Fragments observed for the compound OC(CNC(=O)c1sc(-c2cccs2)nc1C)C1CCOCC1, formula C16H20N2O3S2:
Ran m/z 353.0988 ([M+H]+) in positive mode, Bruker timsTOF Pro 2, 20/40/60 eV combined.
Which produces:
faint (up to 5%): m/z 335.089 [C16H19N2O2S2+] 237.016 [C10H9N2OS2+] 225.016 [C9H9N2OS2+] 138.968
moderate (5 to 30%): m/z 182.010 [C8H8NS2+] 179.995 [C8H6NS2+] 126.968 110.007 [C5H4NS+]
intense (over 30%): m/z 353.101 [C16H21N2O3S2+] 207.989 [C9H6NOS2+]
Ion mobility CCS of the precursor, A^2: 190.6
